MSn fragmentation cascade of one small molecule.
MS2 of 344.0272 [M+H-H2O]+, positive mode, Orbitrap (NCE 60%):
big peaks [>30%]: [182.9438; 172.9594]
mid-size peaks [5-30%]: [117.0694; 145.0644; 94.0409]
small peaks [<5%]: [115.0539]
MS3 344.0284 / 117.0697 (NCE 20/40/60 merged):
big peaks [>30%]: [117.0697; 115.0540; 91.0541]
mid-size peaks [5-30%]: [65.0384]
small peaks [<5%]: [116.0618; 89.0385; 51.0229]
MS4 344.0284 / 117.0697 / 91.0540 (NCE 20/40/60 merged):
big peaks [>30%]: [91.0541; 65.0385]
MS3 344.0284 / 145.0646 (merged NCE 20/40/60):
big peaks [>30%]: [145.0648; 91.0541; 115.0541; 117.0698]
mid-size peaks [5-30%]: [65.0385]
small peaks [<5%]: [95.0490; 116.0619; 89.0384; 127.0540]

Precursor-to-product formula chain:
C17H15BrNO2+, minus C8H6BrNO2 gives C9H9+, minus C2H2 gives C7H7+
C17H15BrNO2+, minus C7H6BrNO gives C10H9O+
1. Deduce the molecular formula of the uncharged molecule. C17H16BrNO3
2. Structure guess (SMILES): O=C(NCC1(O)CCOc2ccccc21)c1cccc(Br)c1
